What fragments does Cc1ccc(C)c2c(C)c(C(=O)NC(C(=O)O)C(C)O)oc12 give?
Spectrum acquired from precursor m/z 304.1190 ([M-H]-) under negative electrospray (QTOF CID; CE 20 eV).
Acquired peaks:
above 30% of base peak: 159.082 [C11H11O-] 216.103 [C13H14NO2-] 260.093 [C14H14NO4-] | 5-30%: 242.082 [C14H12NO3-] 242.119 [C15H16NO2-] 304.119 [C16H18NO5-] | below 5%: 198.093 [C13H12NO-]
